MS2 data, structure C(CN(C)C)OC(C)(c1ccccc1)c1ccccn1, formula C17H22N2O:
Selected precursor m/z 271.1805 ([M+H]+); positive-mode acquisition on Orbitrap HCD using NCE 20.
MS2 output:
{"peaks": [[90.091,14],[182.097,100]]}
